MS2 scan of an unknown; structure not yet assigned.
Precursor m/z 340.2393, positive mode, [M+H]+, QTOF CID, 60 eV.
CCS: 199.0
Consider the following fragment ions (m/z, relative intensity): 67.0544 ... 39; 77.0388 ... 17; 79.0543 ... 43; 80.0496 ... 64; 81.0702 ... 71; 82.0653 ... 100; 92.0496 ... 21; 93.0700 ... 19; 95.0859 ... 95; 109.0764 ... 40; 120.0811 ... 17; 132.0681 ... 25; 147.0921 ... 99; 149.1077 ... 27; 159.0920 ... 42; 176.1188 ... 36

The [M+H]+ assignment implies a neutral mass of 340.2393 - 1.0073 = 339.2320 Da.
Mass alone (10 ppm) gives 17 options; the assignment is C21H29N3O, error +2.8 ppm, RDBE 9.
Consistent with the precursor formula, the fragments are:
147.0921 C9H11N2+, loss of C12H19NO
95.0859 C7H11+, loss of C14H19N3O
82.0653 C5H8N+, loss of C16H22N2O
81.0702 C6H9+, loss of C15H21N3O
80.0496 C5H6N+, loss of C16H24N2O
Compound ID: 2-cyclopropyl-6-[(1r,4r)-4-cyclobutylcyclohexanecarbonyl]-5H,6H,7H,8H-pyrido[4,3-d]pyrimidine; molecular formula C21H29N3O; SMILES O=C(C1CCC(C2CCC2)CC1)N1CCc2nc(C3CC3)ncc2C1
